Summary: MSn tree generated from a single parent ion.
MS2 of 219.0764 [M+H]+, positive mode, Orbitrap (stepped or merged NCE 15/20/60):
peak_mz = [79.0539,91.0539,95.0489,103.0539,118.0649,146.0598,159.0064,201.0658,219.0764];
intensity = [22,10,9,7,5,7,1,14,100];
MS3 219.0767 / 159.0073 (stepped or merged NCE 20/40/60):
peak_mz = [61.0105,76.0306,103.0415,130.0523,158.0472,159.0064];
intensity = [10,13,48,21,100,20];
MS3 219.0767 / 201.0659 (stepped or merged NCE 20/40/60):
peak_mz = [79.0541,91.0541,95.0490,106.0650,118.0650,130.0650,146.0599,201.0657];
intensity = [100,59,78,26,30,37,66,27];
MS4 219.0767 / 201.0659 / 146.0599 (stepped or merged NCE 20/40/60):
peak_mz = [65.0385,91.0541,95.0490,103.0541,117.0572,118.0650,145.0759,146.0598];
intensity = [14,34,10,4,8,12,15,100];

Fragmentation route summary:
C11H11N2O3+, minus C2H8N2 gives C9H3O3+
C11H11N2O3+, minus H2O gives C11H9N2O2+, minus C2HNO gives C9H8NO+
Q: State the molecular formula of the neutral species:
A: C11H10N2O3
Q: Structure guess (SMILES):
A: Cc1ccc(-n2[nH]c(C(=O)O)cc2=O)cc1
